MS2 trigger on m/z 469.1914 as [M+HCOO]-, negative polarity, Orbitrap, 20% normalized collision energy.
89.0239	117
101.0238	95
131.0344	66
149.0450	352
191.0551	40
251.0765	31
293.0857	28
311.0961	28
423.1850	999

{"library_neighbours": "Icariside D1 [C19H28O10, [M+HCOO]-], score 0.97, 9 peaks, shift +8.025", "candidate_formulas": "C20H32ClF3N2S (+1.2 ppm), C12H25FN10O6 (-2.5 ppm), C18H32O11 (-3.0 ppm); 69 CHNOPSFCl formulas within 5 ppm", "formula": "C18H32O11", "rdbe": "3", "groups": "alcohol, glycoside", "smiles": "CC(=CCOC1OC(COC2OCC(O)(CO)C2O)C(O)C(O)C1O)C(C)(C)O"}
